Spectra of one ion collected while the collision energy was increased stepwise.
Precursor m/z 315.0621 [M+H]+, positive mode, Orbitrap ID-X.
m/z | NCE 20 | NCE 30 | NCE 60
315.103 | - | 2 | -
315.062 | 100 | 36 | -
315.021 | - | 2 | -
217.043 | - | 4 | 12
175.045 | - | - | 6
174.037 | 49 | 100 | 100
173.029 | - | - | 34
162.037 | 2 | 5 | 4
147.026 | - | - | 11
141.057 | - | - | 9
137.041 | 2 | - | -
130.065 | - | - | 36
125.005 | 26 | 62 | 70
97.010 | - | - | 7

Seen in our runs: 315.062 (C16H15N2OS2+) tops the low-energy scan, 174.037 (C10H8NS+) tops the high-energy scan.
{"fragments": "217.043 C11H9N2OS+, 174.037 C10H8NS+, 173.029 C10H7NS+, 125.005 C6H5OS+", "formula": "C16H14N2OS2", "smiles": "Cc1ccc(C(=O)NCc2cccnc2-c2ccsc2)s1"}
